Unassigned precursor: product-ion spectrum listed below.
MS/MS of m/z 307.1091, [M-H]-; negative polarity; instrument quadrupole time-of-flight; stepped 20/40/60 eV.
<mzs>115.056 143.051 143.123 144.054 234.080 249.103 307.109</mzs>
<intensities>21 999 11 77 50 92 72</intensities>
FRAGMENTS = 249.103 C16H13N2O-; 143.051 C10H7O-
FORMULA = C18H16N2O3
GROUPS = amide; methoxy; benzene ring; pyridine
SMILES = COc1ccc(NC(=O)COc2cccc3ccccc23)cn1
